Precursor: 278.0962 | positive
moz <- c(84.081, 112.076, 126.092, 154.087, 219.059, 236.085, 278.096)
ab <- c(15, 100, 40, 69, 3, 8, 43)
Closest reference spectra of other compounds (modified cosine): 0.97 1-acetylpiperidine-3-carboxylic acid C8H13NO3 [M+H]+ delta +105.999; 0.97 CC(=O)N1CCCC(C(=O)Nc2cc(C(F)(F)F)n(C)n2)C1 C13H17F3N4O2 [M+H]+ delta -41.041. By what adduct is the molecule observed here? [M+H]+. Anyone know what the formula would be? C13H15N3O2S. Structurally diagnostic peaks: 84.081 = tetrahydropyridinium (piperidine type). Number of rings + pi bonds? 8. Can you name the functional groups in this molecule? amide; piperidine; thiophene. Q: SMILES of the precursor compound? CC(=O)N1CCCC(c2nc(-c3ccsc3)no2)C1. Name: 1-{3-[3-(thiophen-3-yl)-1,2,4-oxadiazol-5-yl]piperidin-1-yl}ethan-1-one. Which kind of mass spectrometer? Bruker timsTOF Pro 2. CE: 20 eV. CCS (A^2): 157.4.
